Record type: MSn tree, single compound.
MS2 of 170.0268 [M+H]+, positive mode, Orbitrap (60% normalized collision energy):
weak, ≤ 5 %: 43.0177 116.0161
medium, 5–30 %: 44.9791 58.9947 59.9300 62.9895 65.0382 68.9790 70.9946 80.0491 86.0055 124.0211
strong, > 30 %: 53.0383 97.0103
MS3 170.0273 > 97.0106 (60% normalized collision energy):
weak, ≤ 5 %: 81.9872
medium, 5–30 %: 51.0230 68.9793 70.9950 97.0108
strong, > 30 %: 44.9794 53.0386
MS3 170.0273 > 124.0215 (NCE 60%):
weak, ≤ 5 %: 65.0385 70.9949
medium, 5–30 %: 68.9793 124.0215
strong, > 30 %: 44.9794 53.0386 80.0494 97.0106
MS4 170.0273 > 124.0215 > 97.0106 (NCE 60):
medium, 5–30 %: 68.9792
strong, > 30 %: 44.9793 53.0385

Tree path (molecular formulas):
C7H8NO2S+ -(CH2O2)-> C6H6NS+ -(CHN)-> C5H5S+
- Formula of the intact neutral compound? C7H7NO2S
- Tentative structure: O=C(O)c1scnc1C1CC1
- State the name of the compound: 4-cyclopropyl-1,3-thiazole-5-carboxylic acid
